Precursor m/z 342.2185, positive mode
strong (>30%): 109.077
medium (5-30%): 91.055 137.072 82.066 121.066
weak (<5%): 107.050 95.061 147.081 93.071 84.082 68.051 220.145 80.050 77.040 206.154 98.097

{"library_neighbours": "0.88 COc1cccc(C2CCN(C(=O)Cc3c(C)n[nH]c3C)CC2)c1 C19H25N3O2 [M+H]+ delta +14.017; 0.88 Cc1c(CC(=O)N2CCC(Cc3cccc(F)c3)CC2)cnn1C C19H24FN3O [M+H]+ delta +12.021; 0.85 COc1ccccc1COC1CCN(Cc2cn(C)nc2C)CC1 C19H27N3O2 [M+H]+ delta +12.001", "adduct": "[M+H]+", "neutral_mass": "341.2103", "formula": "C20H27N3O2", "fragments": "137.072 C7H9N2O+, 121.066 C8H9O+, 109.077 C6H9N2+, 107.050 C7H7O+, 91.055 C7H7+, 82.066 C5H8N+", "name": "2-(1,5-dimethyl-1H-pyrazol-4-yl)-1-{4-[(2-methoxyphenyl)methyl]piperidin-1-yl}ethan-1-one", "smiles": "c1cccc(OC)c1CC1CCN(C(=O)Cc2cnn(C)c2C)CC1", "instrument": "Bruker timsTOF Pro 2", "collision_energy": "60 eV", "ccs": "192.9"}
